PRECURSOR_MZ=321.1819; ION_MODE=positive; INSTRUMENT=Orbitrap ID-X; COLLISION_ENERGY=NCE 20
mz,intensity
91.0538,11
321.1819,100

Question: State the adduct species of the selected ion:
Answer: [M+H]+
Question: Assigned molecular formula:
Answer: C18H20N6
Question: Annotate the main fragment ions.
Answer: 91.0538 C7H7+
Question: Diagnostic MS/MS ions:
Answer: 91.0538 = benzyl/tropylium
Question: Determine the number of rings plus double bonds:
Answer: 12
Question: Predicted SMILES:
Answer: c1ccc(CN2CC3CN(c4ncnc5[nH]ncc45)CC3C2)cc1
Question: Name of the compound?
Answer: 2-benzyl-5-{1H-pyrazolo[3,4-d]pyrimidin-4-yl}-octahydropyrrolo[3,4-c]pyrrole
